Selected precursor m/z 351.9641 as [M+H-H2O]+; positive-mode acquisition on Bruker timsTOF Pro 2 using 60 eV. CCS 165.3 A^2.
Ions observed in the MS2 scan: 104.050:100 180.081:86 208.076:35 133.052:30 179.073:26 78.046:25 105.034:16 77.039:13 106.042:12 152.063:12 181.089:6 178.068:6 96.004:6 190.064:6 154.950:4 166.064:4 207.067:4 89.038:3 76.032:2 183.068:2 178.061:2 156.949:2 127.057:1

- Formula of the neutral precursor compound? C14H12BrNO4S
- Propose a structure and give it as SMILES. c1cccc(S(=O)(=O)Nc2ccc(C)cc2C(=O)O)c1Br
